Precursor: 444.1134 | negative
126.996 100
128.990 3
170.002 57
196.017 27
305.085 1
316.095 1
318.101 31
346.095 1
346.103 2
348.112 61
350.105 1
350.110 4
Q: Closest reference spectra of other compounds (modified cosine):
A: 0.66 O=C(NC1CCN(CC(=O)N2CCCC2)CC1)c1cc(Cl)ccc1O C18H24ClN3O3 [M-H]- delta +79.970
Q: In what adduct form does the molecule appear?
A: [M+HCOO]-
Q: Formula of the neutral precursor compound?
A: C18H20ClF2N3O3
Q: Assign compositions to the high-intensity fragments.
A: 348.112 C17H19ClN3O3-; 318.101 C16H17ClN3O2-; 170.002 C7H5ClNO2-; 126.996 C6H4ClO-
Q: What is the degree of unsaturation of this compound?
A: 9
Q: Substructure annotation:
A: amide, alcohol, benzene ring, imidazole, aryl chloride
Q: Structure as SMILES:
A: Cc1nc2c(n1CCO)CCC(NC(=O)c1cc(Cl)ccc1OC(F)F)C2
Q: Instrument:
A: Bruker timsTOF Pro 2
Q: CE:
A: 60 eV
Q: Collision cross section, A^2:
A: 191.8
